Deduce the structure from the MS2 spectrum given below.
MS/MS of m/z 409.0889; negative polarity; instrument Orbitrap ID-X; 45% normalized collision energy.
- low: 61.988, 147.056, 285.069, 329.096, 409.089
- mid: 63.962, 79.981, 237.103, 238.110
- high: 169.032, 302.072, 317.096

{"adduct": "[M-H]-", "formula": "C18H22N2O5S2", "smiles": "COc1ccc(N2CCCS2(=O)=O)cc1NS(=O)(=O)c1ccc(C)cc1C"}
